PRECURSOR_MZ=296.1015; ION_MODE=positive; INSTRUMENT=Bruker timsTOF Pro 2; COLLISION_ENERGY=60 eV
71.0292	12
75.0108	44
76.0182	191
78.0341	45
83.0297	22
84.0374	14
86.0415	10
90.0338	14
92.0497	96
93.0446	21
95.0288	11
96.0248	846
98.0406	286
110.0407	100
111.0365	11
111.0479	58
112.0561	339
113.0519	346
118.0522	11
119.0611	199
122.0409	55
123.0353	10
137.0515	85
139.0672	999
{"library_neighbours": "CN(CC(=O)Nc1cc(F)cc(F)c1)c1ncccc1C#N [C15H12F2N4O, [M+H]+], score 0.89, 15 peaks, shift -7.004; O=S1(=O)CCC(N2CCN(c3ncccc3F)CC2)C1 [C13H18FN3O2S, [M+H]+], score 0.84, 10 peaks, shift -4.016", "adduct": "[M+H]+", "neutral_mass": "295.0932", "formula": "C14H12F3N3O", "fragments": "139.0672 C7H8FN2+, 137.0515 C7H6FN2+, 112.0561 C6H7FN+, 111.0479 C6H6FN+, 98.0406 C5H5FN+, 96.0248 C5H3FN+, 92.0497 C6H6N+, 76.0182 C5H2N+", "smiles": "CN(CC(=O)Nc1cc(F)cc(F)c1)c1ncccc1F", "name": "N-(3,5-difluorophenyl)-2-[(3-fluoropyridin-2-yl)(methyl)amino]acetamide"}
